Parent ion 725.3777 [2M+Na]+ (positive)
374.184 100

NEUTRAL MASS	351.1947
FORMULA	C21H25N3O2
INSTRUMENT	Bruker timsTOF Pro 2
COLLISION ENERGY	20/40/60 eV combined
CCS	267.1
